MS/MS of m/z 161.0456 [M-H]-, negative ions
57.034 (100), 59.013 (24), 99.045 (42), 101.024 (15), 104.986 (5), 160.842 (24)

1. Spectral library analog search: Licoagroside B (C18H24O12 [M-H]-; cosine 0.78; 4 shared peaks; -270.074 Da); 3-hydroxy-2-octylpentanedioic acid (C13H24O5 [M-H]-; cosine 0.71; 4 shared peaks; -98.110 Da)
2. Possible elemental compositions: C6H10O5 (+0.3 ppm)
3. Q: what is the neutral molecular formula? C6H10O5
4. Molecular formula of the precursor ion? C6H9O5-
5. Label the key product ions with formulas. 101.024 C4H5O3-; 99.045 C5H7O2-; 59.013 C2H3O2-; 57.034 C3H5O-
6. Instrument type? Orbitrap ID-X
7. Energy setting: 30% (normalized)
